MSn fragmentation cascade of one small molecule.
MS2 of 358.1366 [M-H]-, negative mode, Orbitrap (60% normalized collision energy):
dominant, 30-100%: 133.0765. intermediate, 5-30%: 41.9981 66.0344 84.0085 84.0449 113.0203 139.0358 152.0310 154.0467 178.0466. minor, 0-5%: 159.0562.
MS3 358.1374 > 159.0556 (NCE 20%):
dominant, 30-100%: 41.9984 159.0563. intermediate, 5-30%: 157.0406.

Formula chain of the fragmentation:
C19H18F2N3O2- -(C10H11F2NO)-> C9H7N2O-
1. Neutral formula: C19H19F2N3O2
2. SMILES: O=C(Nc1ccc2c(n1)CCC2)N1CC(O)CC1c1ccc(F)c(F)c1
